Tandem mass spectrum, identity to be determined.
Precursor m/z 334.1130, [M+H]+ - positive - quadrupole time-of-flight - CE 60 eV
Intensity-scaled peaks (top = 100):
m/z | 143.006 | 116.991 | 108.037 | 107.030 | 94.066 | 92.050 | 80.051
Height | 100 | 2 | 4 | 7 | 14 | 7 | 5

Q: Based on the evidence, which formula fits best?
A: C17H17ClFN3O
Q: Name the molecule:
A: (4R,5S)-4-{[(2-chloro-4-fluorophenyl)methyl]amino}-1-methyl-5-(pyridin-3-yl)pyrrolidin-2-one
Q: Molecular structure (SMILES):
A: c1cc(F)cc(Cl)c1CNC1CC(=O)N(C)C1c1cccnc1
